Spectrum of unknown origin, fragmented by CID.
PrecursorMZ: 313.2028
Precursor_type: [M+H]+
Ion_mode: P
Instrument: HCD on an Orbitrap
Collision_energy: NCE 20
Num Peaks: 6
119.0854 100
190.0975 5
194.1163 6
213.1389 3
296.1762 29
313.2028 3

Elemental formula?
C18H24N4O
Contained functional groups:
lactam, secondary amine, benzene ring, pyrazole
Deduced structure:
CCc1cccc(CNC2CCC(=O)NC2c2cnn(C)c2)c1
